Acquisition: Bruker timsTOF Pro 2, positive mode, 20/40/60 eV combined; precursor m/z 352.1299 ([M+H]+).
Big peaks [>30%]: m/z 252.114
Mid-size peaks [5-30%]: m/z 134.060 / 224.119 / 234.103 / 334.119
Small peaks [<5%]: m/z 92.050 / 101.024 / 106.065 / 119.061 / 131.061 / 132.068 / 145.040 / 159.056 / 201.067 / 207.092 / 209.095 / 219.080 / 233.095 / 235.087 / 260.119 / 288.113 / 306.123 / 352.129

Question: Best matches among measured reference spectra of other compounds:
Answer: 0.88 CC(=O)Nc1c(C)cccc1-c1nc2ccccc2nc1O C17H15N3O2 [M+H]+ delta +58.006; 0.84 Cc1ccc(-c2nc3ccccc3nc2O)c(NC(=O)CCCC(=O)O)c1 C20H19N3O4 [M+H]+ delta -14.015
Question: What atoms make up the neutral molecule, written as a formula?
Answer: C19H17N3O4
Question: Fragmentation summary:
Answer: 252.114 C15H14N3O+; 234.103 C15H12N3+; 224.119 C14H14N3+
Question: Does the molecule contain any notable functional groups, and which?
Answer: carboxylic acid; amide; benzene ring
Question: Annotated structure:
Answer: Cc1ccc(-c2nc3ccccc3nc2O)c(NC(=O)CCC(=O)O)c1
